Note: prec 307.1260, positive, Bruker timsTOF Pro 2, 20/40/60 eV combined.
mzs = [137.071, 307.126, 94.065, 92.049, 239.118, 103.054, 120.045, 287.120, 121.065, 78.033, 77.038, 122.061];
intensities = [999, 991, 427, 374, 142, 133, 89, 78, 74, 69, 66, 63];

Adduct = [M+H]+
Formula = C16H16F2N2O2
Diagnostic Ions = 77.038 = phenyl
Smiles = Cc1ccc(C(=O)NC(C)c2ccc(OC(F)F)cc2)cn1
